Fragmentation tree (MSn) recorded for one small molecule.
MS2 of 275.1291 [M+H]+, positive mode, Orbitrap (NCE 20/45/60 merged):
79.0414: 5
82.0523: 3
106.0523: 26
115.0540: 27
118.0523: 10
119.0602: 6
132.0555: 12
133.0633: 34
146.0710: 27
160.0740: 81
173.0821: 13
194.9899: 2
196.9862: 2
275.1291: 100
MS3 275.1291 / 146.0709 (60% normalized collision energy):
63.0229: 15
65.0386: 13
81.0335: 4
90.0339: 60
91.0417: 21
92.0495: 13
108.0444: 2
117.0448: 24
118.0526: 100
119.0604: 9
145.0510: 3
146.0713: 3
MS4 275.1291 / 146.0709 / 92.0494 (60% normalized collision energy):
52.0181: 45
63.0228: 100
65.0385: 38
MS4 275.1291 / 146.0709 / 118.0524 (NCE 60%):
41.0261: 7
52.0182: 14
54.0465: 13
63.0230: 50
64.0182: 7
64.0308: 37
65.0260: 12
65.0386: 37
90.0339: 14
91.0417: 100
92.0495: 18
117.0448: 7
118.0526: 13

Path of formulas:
C17H15N4+, minus C9H7N gives C8H8N3+, minus C2H2N2 gives C6H6N+
C17H15N4+, minus C9H7N gives C8H8N3+, minus CH2N gives C7H6N2+
Which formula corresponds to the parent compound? C17H14N4. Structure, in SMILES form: C(#Cc1ccccc1)CNc1ccc(-n2cncn2)cc1.
